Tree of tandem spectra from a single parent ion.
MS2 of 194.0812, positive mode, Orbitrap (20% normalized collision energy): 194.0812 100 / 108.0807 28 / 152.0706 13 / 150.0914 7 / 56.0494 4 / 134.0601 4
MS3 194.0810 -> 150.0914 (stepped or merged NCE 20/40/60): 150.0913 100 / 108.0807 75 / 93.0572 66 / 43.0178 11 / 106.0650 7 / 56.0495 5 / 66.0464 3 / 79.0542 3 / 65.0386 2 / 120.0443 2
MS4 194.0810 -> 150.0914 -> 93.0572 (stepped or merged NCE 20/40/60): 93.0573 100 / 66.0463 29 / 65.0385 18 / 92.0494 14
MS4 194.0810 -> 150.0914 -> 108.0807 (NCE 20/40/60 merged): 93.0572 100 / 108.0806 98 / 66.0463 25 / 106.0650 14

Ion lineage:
C10H12NO3+ -(CO2)-> C9H12NO+ -(C3H5O)-> C6H7N+
C10H12NO3+ -(CO2)-> C9H12NO+ -(C2H2O)-> C7H10N+
1. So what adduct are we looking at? [M+H]+
2. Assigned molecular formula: C10H11NO3
3. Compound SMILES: CN(C(C)=O)c1ccc(C(=O)O)cc1
